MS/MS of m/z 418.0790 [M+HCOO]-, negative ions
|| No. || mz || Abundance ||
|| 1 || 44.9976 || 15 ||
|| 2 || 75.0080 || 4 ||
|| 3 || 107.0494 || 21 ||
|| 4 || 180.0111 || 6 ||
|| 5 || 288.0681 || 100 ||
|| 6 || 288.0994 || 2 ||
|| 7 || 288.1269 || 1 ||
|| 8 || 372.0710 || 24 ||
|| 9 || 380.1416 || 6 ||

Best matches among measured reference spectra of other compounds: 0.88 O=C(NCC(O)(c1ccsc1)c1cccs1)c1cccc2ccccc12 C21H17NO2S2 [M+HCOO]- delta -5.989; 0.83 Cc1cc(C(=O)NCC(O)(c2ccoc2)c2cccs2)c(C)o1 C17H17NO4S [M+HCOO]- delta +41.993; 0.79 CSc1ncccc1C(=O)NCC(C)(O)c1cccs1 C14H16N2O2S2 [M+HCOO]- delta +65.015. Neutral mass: 373.0806. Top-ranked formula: C19H19NO3S2. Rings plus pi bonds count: 11. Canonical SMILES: Cc1ccccc1OCC(=O)NCC(O)(c1cccs1)c1cccs1. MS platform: Orbitrap ID-X. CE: NCE 15%.
